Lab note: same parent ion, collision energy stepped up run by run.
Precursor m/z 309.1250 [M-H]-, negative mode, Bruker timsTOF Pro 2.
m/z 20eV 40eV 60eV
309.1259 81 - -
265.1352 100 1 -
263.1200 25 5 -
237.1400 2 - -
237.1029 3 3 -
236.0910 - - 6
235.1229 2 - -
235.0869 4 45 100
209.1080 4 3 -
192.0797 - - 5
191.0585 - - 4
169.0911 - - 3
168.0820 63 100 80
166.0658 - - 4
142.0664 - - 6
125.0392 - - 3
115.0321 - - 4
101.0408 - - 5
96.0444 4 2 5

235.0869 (C15H11N2O-) becomes the base peak at high energy, while 265.1352 (C17H17N2O-) holds that role at low energy.
FORMULA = C18H18N2O3
NAME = 1-(2-methyl-6-phenylpyridine-3-carbonyl)pyrrolidine-2-carboxylic acid
SMILES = Cc1nc(-c2ccccc2)ccc1C(=O)N1CCCC1C(=O)O
